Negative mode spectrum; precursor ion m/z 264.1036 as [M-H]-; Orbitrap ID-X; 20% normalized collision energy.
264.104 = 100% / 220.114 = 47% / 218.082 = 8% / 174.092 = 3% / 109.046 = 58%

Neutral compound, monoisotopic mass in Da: 265.1114. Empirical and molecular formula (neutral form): C14H16FNO3. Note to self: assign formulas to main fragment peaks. 220.114 C13H15FNO-, 218.082 C12H12NO3-, 174.092 C11H12NO-, 109.046 C7H6F-. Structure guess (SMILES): Cc1ccc(C(=O)N2CCC(C)(C(=O)O)C2)c(F)c1.
